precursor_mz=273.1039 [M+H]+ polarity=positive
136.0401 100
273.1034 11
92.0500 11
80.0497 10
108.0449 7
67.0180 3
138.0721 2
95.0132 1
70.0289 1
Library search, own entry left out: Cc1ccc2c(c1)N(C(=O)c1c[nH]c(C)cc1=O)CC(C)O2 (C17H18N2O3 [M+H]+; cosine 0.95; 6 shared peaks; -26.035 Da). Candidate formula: C15H13FN2O2. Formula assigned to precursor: C15H14FN2O2+. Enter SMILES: Cc1cc(=O)c(C(=O)N2CCc3ccc(F)cc32)c[nH]1. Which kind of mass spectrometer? Bruker timsTOF Pro 2. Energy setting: stepped 20/40/60 eV. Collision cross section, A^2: 159.7.
